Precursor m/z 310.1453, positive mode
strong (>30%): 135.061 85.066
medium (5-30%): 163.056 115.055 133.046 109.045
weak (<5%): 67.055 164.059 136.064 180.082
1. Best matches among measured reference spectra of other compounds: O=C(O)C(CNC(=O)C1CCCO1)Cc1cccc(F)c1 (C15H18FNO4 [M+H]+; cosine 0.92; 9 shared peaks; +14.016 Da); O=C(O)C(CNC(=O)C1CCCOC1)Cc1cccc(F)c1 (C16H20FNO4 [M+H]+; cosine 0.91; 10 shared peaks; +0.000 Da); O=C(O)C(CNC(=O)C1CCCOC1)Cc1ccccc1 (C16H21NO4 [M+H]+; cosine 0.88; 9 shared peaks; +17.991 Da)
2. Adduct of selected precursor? [M+H]+
3. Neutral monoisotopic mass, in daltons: 309.1376
4. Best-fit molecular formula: C16H20FNO4
5. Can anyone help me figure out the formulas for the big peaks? 163.056 C10H8FO+, 135.061 C9H8F+, 133.046 C9H6F+, 115.055 C9H7+, 85.066 C5H9O+
6. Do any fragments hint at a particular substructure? 109.045 = fluorobenzyl
7. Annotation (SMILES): C1CCOC(C(=O)NCC(Cc2cccc(F)c2)C(=O)O)C1
8. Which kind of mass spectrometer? Bruker timsTOF Pro 2
9. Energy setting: 40 eV
10. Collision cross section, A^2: 167.2
